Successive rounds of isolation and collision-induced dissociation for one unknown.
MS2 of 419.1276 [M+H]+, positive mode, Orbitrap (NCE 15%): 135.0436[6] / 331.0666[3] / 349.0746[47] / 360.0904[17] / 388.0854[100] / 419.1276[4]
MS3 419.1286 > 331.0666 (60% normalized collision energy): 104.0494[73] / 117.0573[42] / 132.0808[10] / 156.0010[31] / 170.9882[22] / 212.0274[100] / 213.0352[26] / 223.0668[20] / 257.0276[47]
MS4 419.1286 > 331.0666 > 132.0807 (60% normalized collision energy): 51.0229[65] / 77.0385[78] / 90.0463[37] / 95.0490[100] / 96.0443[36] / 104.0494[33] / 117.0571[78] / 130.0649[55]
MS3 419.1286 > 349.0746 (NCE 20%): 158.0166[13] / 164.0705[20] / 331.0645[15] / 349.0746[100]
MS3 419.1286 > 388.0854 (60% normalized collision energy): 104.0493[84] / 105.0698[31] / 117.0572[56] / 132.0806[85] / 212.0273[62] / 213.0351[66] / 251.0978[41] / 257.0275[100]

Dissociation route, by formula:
C20H21ClFN4O3+ -(C3H8N2O)-> C17H13ClFN2O2+ -(C8H3ClFNO2)-> C9H10N+
C20H21ClFN4O3+ -(CH5N)-> C19H16ClFN3O3+
FORMULA	C20H20ClFN4O3
SMILES	CNC(=O)CNC(=O)c1cccc(NC2CCN(c3ccc(Cl)c(F)c3)C2=O)c1
